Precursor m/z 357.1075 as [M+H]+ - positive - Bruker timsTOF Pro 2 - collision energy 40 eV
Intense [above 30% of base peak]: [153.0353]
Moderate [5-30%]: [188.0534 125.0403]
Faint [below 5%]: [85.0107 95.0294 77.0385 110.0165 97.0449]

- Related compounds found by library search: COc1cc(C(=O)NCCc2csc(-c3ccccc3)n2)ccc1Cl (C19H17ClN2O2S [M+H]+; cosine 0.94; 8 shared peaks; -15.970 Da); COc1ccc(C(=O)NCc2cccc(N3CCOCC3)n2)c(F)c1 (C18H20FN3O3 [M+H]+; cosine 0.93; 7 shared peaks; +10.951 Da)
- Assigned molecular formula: C19H17FN2O2S
- What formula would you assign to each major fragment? 153.0353 C8H6FO2+; 125.0403 C7H6FO+; 95.0294 C6H4F+
- Output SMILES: c1sc(-c2ccccc2)nc1CCNC(=O)c1ccc(OC)c(F)c1
